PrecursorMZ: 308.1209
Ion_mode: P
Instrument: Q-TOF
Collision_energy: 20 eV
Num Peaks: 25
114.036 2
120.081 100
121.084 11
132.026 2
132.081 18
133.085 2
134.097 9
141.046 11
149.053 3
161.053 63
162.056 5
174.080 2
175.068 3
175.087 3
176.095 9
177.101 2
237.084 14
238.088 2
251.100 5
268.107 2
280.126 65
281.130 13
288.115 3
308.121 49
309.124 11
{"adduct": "[M+H]+", "formula": "C15H15F2N3O2", "smiles": "c1cccc(C2CNC(=O)CN2Cc2ncoc2C(F)F)c1"}
